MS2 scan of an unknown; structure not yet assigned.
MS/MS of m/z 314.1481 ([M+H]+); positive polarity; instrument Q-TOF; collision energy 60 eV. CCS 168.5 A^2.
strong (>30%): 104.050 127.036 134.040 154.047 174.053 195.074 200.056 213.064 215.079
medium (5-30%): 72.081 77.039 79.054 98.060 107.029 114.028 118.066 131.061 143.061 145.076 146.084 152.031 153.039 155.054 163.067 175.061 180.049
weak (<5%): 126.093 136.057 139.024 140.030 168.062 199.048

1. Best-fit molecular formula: C15H18F3N3O
2. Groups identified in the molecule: amide; pyrrolidine; pyrimidine; trifluoromethyl
3. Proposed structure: Cc1nc2c(c(C(F)(F)F)n1)CC(C(=O)N1CCCC1)CC2
